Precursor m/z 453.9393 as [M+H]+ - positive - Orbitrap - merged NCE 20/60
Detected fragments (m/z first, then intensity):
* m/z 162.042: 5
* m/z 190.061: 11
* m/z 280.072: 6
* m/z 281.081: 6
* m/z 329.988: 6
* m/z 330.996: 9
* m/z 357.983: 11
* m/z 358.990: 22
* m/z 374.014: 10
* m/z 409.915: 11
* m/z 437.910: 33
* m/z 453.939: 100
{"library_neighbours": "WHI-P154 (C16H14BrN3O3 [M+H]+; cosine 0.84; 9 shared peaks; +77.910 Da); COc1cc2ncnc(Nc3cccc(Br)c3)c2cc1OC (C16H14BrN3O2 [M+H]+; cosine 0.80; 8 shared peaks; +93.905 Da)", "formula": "C16H13Br2N3O3", "fragments": "437.910 C15H10Br2N3O3+, 409.915 C14H10Br2N3O2+, 358.990 C15H10BrN3O3+, 357.983 C15H9BrN3O3+, 190.061 C9H8N3O2+", "rdbe": "11", "groups": "phenol, methoxy, aniline nitrogen, benzene ring, pyrimidine, aryl bromide", "smiles": "COc1cc2ncnc(Nc3cc(Br)c(O)c(Br)c3)c2cc1OC", "name": "WHI-P97"}
